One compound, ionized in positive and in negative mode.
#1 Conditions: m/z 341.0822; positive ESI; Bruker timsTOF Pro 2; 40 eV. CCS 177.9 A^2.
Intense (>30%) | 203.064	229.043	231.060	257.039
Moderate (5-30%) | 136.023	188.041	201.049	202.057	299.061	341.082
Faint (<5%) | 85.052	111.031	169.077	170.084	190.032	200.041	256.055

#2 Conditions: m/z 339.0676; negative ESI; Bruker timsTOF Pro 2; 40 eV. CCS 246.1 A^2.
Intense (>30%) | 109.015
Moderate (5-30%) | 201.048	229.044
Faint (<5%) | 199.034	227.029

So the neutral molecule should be 340.0749 from 341.0822 as [M+H]+, 340.0749 from 339.0676 as [M-H]-.
Formula	C15H12N6O2S
Fragments	from the [M+H]+ precursor, 257.039 C13H9N2O2S+, 231.060 C12H11N2OS+, 229.043 C12H9N2OS+, 203.064 C11H11N2S+, 202.057 C11H10N2S+
Smiles	Cc1nc(-c2ccco2)nc2sc(C(=O)Nc3nnc[nH]3)c(C)c12
